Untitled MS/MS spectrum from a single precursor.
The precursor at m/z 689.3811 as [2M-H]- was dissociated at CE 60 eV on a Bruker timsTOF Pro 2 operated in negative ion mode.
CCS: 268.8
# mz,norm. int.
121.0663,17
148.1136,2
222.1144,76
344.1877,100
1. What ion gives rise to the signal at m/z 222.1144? C12H16NO3-
2. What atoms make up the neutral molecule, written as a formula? C20H27NO4
3. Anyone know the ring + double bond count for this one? 8
4. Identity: 4-{[1-(2,6-dimethylphenoxy)propan-2-yl]carbamoyl}bicyclo[2.2.1]heptane-1-carboxylic acid
5. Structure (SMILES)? Cc1cccc(C)c1OCC(C)NC(=O)C12CCC(C(=O)O)(CC1)C2
